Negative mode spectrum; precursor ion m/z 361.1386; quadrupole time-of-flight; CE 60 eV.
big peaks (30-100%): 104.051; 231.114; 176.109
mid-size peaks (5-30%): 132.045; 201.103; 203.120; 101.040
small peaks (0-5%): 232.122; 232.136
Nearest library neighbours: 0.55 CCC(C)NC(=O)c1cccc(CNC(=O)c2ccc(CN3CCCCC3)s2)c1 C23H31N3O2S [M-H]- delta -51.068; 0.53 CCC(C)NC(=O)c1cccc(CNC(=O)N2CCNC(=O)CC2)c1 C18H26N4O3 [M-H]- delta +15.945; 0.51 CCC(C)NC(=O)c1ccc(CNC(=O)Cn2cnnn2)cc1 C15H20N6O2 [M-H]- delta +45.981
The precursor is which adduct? [M+HCOO]-
Suggest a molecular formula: C15H19F3N2O2
Fragmentation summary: 231.114 C13H15N2O2-; 132.045 C8H6NO-; 104.051 C7H6N-
SMILES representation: CCC(C)NC(=O)c1cccc(CNC(=O)CC(F)(F)F)c1
